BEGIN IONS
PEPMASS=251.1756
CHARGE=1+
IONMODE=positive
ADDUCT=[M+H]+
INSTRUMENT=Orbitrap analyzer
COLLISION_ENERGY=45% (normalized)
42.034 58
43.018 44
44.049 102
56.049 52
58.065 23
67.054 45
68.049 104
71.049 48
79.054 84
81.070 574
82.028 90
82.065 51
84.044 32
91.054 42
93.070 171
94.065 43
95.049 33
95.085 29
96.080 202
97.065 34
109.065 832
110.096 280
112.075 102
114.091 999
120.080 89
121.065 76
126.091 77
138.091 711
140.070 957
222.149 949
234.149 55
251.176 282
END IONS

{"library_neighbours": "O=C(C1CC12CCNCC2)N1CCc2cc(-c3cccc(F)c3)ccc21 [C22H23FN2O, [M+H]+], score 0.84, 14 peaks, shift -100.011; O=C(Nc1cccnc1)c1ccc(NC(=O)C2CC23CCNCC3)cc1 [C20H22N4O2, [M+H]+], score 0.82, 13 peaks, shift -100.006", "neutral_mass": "250.1681", "formula": "C14H22N2O2", "fragments": "222.149 C13H20NO2+; 140.070 C7H10NO2+; 138.091 C8H12NO+; 114.091 C6H12NO+; 110.096 C7H12N+; 109.065 C7H9O+; 96.080 C6H10N+; 81.070 C6H9+", "groups": "amide; secondary amine; piperidine; morpholine", "smiles": "O=C(C1CC12CCNCC2)N1CC2CCC(C1)O2"}
